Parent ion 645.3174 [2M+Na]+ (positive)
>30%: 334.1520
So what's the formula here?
C18H21N3O2
Which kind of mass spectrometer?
Bruker timsTOF Pro 2
CE:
20/40/60 eV combined
CCS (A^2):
257.7
